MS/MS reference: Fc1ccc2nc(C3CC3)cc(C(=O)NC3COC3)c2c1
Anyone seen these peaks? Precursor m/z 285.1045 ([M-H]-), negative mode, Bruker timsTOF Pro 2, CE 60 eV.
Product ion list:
strong (>30%): 166.066
medium (5-30%): 164.050
CCS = 170.2
